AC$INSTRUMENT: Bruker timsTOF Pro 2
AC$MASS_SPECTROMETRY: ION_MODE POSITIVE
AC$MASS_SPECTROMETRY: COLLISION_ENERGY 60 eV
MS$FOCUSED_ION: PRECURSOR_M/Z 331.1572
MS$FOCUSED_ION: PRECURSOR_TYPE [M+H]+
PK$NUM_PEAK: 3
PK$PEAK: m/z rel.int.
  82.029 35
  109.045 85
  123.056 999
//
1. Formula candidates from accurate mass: C17H19FN4O2 (+2.2 ppm), C17H22N4OS (-4.6 ppm), C12H17F3N8 (-8.8 ppm); 50 CHNOPSFCl formulas within 10 ppm
2. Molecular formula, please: C17H19FN4O2
3. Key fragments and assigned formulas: 123.056 C6H7N2O+, 109.045 C7H6F+, 82.029 C4H4NO+
4. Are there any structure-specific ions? 109.045 = fluorobenzyl
5. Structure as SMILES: Cc1c(C(=O)NC2CCN(Cc3ccc(F)cc3)C2=O)cnn1C
